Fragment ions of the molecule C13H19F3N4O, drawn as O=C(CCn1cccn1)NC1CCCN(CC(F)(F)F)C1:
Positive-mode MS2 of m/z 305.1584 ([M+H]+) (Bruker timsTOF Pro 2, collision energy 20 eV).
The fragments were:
strong (>30%): 237.1219
medium (5-30%): 123.0558 166.0842 305.1592
weak (<5%): 138.0920
